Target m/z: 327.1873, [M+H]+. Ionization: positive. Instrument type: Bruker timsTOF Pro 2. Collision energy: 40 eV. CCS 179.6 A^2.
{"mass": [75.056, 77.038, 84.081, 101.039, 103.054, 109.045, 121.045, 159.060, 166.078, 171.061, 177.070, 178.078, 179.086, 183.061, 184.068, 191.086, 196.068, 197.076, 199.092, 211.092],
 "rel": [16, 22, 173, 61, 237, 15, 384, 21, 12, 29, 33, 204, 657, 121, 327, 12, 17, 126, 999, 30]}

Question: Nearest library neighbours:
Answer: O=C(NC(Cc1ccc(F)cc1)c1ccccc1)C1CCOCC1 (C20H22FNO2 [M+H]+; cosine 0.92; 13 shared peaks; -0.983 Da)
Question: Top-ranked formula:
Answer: C20H23FN2O
Question: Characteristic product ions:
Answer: 77.038 = phenyl
Question: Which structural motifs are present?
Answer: amide, secondary amine, benzene ring, aryl fluoride
Question: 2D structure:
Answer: O=C(CNCC1CC1)NC(Cc1ccccc1)c1ccccc1F
Question: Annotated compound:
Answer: 2-[(cyclopropylmethyl)amino]-N-[1-(2-fluorophenyl)-2-phenylethyl]acetamide
